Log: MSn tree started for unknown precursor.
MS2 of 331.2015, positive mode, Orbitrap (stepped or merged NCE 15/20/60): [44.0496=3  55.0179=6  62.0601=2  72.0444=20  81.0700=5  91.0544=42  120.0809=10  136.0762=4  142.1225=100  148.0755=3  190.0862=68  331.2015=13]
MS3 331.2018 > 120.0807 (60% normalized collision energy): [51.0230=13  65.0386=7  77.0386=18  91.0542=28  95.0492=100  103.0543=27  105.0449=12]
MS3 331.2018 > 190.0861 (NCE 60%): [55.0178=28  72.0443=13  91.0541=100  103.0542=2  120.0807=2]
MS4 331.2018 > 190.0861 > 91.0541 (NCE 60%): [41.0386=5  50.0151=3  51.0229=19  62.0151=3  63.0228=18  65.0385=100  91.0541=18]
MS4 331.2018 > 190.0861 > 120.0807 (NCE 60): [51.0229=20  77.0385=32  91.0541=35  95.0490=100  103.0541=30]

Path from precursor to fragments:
C19H27N2O3+ -(C11H17NO3)-> C8H10N+
C19H27N2O3+ -(C8H15NO)-> C11H12NO2+ -(C4H5NO2)-> C7H7+
C19H27N2O3+ -(C8H15NO)-> C11H12NO2+ -(C3H2O2)-> C8H10N+
- Which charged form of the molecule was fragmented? [M+H]+
- Molecular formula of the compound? C19H26N2O3
- Suggested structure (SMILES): O=C(Cc1ccccc1)NCCC(=O)N1CCOC2CCCCC21
